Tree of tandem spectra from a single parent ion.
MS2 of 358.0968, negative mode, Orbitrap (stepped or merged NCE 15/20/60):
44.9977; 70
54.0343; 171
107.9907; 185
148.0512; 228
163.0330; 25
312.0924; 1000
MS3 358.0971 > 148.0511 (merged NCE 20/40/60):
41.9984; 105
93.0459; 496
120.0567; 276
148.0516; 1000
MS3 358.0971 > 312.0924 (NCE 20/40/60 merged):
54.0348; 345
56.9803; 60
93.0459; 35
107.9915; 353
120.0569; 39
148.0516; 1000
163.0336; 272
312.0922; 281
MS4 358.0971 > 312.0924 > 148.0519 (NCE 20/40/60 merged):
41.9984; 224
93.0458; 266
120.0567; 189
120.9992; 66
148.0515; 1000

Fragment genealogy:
C16H16N5O3S- -(C9H10N2O2S)-> C7H6N3O-
C16H16N5O3S- -(CH2O2)-> C15H14N5OS- -(C8H8N2S)-> C7H6N3O-
Adduct: [M+HCOO]-
Formula: C15H15N5OS
Smiles: c1(C(=O)NCc2cc(C)ncn2)cc(-c2cccs2)nn1C
